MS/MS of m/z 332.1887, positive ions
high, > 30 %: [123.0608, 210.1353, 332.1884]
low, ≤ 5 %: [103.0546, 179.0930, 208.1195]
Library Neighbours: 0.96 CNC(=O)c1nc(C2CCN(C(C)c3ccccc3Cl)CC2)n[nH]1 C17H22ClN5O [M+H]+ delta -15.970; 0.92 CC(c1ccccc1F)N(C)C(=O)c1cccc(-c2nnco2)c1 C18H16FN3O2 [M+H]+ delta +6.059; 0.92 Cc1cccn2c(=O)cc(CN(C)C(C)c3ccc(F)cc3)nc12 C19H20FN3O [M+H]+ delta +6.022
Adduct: [M+H]+
Formula: C17H22FN5O
Fragments: 210.1353 C9H16N5O+; 208.1195 C9H14N5O+; 179.0930 C8H11N4O+; 123.0608 C8H8F+
Name: 3-{1-[1-(2-fluorophenyl)ethyl]piperidin-4-yl}-N-methyl-1H-1,2,4-triazole-5-carboxamide
Smiles: CNC(=O)c1nc(C2CCN(C(C)c3ccccc3F)CC2)n[nH]1
Instrument: Bruker timsTOF Pro 2
Collision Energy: 20 eV
Ccs: 177.5
